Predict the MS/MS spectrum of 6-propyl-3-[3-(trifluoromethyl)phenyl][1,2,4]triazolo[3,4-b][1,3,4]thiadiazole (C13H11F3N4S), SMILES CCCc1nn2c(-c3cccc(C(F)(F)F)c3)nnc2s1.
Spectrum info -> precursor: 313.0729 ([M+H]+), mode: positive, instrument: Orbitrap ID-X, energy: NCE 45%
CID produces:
{"msms": [[43.0541, 6, "C3H7+"], [44.9792, 14], [87.0260, 44], [172.0367, 41], [212.0426, 7], [229.0040, 14], [271.0258, 100, "C10H6F3N4S+"], [313.0726, 57, "C13H12F3N4S+"]]}
